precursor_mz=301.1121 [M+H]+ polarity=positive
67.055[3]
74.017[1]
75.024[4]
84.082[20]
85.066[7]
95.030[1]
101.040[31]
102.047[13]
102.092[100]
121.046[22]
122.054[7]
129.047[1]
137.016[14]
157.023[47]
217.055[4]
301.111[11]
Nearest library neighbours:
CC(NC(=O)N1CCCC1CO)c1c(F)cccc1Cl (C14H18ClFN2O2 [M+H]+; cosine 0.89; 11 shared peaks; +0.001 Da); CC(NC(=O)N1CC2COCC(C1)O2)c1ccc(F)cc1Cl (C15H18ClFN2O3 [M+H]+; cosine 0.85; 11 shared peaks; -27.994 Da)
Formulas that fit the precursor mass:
C11H21FO6S (+1.8 ppm), C14H18ClFN2O2 (+2.5 ppm), C9H19Cl2FN6 (+5.3 ppm); 40 CHNOPSFCl formulas within 10 ppm
Which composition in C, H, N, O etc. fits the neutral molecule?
C14H18ClFN2O2
Annotated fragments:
217.055 C9H11ClFN2O+; 157.023 C8H7ClF+; 122.054 C8H7F+; 121.046 C8H6F+; 102.092 C5H12NO+; 85.066 C5H9O+; 84.082 C5H10N+
Total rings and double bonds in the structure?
6
Structure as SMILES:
CC(NC(=O)NC1(CO)CCC1)c1ccc(F)cc1Cl
Which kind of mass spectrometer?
Bruker timsTOF Pro 2
Which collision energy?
20/40/60 eV combined
Collision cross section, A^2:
163.5
